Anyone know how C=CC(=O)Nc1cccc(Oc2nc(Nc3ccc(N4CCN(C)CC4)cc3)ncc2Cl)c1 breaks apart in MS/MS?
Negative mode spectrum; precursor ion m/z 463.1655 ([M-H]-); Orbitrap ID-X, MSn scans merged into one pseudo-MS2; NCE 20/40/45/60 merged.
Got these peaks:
|| ProductMz || Relative || Annotation ||
|| 162.0560 || 100 || C9H8NO2- ||
|| 120.0454 || 81 || C7H6NO- ||
|| 463.1637 || 67 || C24H24ClN6O2- ||
|| 108.0454 || 40 || C6H6NO- ||
|| 215.1298 || 28 ||  ||
|| 187.0511 || 15 ||  ||
|| 157.0646 || 13 ||  ||
|| 419.0309 || 11 ||  ||
|| 156.0568 || 10 ||  ||
|| 133.0408 || 7 ||  ||
